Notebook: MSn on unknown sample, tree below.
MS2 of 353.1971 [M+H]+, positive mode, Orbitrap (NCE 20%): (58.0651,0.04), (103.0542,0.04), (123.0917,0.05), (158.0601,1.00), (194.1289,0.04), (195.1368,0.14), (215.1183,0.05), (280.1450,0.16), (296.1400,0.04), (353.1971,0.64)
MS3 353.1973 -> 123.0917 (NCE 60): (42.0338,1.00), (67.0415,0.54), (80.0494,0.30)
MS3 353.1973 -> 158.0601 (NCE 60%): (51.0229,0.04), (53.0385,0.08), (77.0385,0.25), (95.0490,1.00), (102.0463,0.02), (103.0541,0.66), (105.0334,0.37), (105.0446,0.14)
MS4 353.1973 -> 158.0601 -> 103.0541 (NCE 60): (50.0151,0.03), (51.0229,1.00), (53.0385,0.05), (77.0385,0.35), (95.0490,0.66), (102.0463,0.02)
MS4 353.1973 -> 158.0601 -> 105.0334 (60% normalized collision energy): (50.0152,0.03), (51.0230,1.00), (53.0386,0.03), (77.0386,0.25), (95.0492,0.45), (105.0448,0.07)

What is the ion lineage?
C20H25N4O2+ -(C13H14N2O2)-> C7H11N2+
C20H25N4O2+ -(C10H17N3O)-> C10H8NO+ -(C2HNO)-> C8H7+
C20H25N4O2+ -(C10H17N3O)-> C10H8NO+ -(C3H3N)-> C7H5O+
- What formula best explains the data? C20H24N4O2
- Putative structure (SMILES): Cc1nn(Cc2ncc(-c3ccccc3)o2)c(C)c1C1COCCN1C
